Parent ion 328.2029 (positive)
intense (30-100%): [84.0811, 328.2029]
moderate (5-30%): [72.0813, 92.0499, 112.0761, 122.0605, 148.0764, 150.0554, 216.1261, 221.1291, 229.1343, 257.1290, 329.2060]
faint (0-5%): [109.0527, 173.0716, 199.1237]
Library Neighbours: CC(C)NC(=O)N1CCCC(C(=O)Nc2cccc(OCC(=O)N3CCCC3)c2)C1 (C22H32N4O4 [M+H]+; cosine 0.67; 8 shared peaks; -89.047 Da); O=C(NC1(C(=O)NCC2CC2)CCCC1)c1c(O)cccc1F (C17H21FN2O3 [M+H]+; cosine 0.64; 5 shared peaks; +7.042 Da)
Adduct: [M+H]+
Candidate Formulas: C19H25N3O2 (+2.9 ppm), C16H29N3O2S (-7.4 ppm), C12H22FN9O (+7.6 ppm), C16H26F5N (-8.9 ppm), C13H30ClN3O4 (+9.6 ppm); 27 CHNOPSFCl formulas within 10 ppm
Formula: C19H25N3O2
Precursor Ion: C19H26N3O2+
Fragments: 257.1290 C15H17N2O2+, 229.1343 C14H17N2O+, 221.1291 C12H17N2O2+, 150.0554 C8H8NO2+, 148.0764 C9H10NO+, 122.0605 C7H8NO+, 112.0761 C6H10NO+, 84.0811 C5H10N+
Rdbe: 9
Smiles: N#CC1CCCC(Nc2cccc(OCC(=O)N3CCCC3)c2)C1
Name: 3-({3-[2-oxo-2-(pyrrolidin-1-yl)ethoxy]phenyl}amino)cyclohexane-1-carbonitrile
Instrument: Bruker timsTOF Pro 2
Collision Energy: 20/40/60 eV combined
Ccs: 177.4
